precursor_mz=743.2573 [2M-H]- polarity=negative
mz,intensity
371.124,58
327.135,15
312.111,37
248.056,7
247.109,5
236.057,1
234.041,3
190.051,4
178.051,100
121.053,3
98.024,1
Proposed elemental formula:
C19H20N2O6
Fragment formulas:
371.124 C19H19N2O6-; 327.135 C18H19N2O4-; 247.109 C13H15N2O3-; 190.051 C10H8NO3-; 178.051 C9H8NO3-
Functional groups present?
carboxylic acid, amide, lactam, methoxy, benzene ring, furan
Report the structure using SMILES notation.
COc1ccc(C)cc1N1CC(C(=O)NCc2ccc(C(=O)O)o2)CC1=O
Structure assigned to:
5-({[1-(2-methoxy-5-methylphenyl)-5-oxopyrrolidin-3-yl]formamido}methyl)furan-2-carboxylic acid
Which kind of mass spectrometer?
Bruker timsTOF Pro 2
Which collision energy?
40 eV
Collision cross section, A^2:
265.0
